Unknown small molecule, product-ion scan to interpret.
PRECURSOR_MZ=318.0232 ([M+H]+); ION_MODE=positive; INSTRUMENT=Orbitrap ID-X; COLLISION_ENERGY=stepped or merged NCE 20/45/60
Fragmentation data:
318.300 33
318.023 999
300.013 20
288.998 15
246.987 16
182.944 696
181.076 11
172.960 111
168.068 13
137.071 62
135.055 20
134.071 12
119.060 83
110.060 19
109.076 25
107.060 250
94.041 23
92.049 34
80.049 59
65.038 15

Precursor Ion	C14H13BrN3O+
Formula	C14H12BrN3O
Rdbe	10
Smiles	O=C(c1cccc(Br)c1)N1CCc2ncncc2C1
